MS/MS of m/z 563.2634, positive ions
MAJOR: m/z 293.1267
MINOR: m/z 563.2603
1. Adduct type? [2M+Na]+
2. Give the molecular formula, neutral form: C16H18N2O2
3. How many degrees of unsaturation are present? 9
4. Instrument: Bruker timsTOF Pro 2
5. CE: 20 eV
6. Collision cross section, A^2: 225.4
